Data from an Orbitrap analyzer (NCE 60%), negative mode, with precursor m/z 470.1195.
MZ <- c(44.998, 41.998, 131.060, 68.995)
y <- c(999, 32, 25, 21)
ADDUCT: [M+HCOO]-
NEUTRAL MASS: 425.1212
CANDIDATE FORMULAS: C20H14F3N7O (+0.2 ppm), C14H21F6N3O3S (+1.2 ppm), C17H24ClN7S2 (-2.4 ppm); 109 CHNOPSFCl formulas within 5 ppm
FORMULA: C20H14F3N7O
SMILES: c1cc(-c2ncc(-c3nnnn3-c3ccc(C)cc3)c(C(F)(F)F)n2)ccc1C(N)=O
NAME: 4-[5-[1-(4-methylphenyl)-1H-tetraazol-5-yl]-4-(trifluoromethyl)-2-pyrimidinyl]benzamide
